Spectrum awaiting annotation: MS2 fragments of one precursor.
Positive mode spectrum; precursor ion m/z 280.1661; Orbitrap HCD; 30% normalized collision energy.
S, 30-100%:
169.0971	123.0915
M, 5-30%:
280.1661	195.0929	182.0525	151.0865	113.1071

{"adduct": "[M+H]+", "formula": "C14H21N3O3", "smiles": "Cc1nn(C)c(C)c1CC(=O)N(CC(=O)O)CC1CC1"}
